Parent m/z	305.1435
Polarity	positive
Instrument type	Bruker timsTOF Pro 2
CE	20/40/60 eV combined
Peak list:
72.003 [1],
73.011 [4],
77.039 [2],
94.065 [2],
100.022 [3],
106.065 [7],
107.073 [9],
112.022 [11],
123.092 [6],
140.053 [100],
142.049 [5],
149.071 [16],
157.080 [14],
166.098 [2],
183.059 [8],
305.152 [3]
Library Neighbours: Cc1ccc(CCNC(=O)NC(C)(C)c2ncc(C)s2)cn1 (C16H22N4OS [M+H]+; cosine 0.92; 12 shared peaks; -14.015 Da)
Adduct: [M+H]+
Candidate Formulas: C11H23ClF2N2O3 (-1.0 ppm), C9H19F3N4O4 (+1.3 ppm), C15H20N4OS (+1.5 ppm), C10H20F4N4S (+5.7 ppm); 31 CHNOPSFCl formulas within 10 ppm
Formula: C15H20N4OS
Smiles: CCC(NC(=O)NCc1ccc(C)nc1)c1nc(C)cs1
